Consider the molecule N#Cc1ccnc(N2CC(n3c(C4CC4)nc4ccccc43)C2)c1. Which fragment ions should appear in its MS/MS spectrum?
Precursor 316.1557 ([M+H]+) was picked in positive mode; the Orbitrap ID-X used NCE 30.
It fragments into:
strong [>30%]:
158.071 [C9H8N3+] / 316.158
medium [5-30%]:
105.070 / 121.039 / 185.107 [C12H13N2+] / 259.108
weak [<5%]:
130.040 [C7H4N3+]
